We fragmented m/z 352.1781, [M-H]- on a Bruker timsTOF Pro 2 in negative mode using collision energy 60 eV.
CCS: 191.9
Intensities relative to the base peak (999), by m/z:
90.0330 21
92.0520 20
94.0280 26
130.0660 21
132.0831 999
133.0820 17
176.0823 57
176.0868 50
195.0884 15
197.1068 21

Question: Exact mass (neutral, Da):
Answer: 353.1852
Question: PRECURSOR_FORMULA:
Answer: C19H22N5O2-
Question: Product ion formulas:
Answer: 132.0831 C9H10N-
Question: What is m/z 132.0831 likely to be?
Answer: C9H10N-
Question: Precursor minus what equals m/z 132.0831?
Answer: C10H12N4O2
Question: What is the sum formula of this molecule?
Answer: C19H23N5O2
Question: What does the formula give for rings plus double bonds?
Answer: 11
Question: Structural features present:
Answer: amide; lactam; pyridine; pyrazole
Question: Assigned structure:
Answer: Cc1nc(C2CC2)ccc1C(=O)NC1CCC(=O)NC1c1ccnn1C
Question: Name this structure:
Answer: 6-cyclopropyl-2-methyl-N-[(2R,3R)-2-(1-methyl-1H-pyrazol-5-yl)-6-oxopiperidin-3-yl]pyridine-3-carboxamide
